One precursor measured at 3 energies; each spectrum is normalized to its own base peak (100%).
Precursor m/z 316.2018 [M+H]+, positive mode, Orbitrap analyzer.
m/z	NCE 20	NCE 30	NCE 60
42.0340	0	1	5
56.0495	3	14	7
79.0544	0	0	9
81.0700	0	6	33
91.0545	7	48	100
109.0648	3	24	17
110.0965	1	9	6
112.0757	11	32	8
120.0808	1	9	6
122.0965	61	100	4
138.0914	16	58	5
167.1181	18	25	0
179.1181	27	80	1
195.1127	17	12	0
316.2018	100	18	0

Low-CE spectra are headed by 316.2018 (C18H26N3O2+); high-CE spectra are headed by 91.0545 (C7H7+).
Write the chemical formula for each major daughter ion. 195.1127 C10H15N2O2+; 179.1181 C10H15N2O+; 167.1181 C9H15N2O+; 138.0914 C8H12NO+; 122.0965 C8H12N+; 112.0757 C6H10NO+; 109.0648 C7H9O+; 91.0545 C7H7+. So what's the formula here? C18H25N3O2. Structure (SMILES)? CN(Cc1ccccc1)C(=O)CNC(=O)C1CC12CCNCC2.
